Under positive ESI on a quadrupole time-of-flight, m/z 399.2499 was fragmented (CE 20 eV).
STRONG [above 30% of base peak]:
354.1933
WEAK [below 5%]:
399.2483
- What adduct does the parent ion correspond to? [M+H]+
- If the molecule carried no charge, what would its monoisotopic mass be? 398.2430
- Neutral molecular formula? C21H30N6O2
- Precursor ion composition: C21H31N6O2+
- Exercise: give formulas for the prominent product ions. 354.1933 C19H24N5O2+
- Which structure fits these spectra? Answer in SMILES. Cc1nc(C)c(CCC(=O)N2CCN(c3ccc(CN(C)C)cn3)CC2)c(=O)[nH]1
